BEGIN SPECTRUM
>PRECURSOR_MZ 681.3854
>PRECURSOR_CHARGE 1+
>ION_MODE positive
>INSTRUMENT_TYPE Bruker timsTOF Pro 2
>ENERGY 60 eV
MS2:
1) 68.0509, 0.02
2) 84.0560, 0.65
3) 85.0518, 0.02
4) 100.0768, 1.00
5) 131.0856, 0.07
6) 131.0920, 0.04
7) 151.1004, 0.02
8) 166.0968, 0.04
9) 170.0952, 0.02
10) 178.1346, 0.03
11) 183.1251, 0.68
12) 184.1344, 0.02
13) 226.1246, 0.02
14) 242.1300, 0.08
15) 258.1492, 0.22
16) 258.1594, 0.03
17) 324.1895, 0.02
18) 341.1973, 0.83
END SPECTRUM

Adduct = [2M+H]+
Neutral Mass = 340.1899
Formula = C19H24N4O2
Fragments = 341.1973 C19H25N4O2+; 183.1251 C8H15N4O+; 100.0768 C5H10NO+
Smiles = COC1CC(c2nncn2C)N(C(=O)Cc2ccc3c(c2)CCC3)C1
